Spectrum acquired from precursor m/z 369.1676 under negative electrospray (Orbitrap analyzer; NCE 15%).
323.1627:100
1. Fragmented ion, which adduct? [M+HCOO]-
2. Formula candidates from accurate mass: C17H20N6O (-1.4 ppm), C15H30FO2PS (+1.8 ppm), C19H23F3O (-2.2 ppm), C16H24N2O5 (+2.7 ppm), C15H29ClO5 (-2.9 ppm); 18 CHNOPSFCl formulas within 5 ppm
3. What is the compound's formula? C17H20N6O
4. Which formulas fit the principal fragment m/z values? 323.1627 C17H19N6O-
5. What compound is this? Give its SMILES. Cc1cc(NC(=O)N2CCCC(c3cn[nH]c3)C2)cn2ccnc12
